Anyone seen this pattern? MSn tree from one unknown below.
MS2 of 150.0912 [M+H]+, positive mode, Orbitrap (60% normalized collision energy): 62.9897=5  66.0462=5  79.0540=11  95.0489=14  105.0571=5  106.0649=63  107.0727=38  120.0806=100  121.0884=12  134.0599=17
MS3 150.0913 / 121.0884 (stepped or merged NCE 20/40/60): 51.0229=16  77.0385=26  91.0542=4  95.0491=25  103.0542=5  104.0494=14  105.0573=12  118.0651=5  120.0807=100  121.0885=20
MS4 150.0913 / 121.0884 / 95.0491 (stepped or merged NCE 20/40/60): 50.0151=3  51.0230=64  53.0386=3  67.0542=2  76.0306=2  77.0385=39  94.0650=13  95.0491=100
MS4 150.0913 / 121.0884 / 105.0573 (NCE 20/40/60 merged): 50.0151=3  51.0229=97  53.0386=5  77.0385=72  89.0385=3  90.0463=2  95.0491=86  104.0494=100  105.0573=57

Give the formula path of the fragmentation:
C9H12NO+, minus CHO gives C8H11N+, minus CH4 gives C7H7N+
Formula	C9H11NO
Class	Benzene and substituted derivatives / Benzoyl derivatives
Smiles	CN(C)c1ccc(C=O)cc1
Name	4-(DIMETHYLAMINO)BENZALDEHYDE
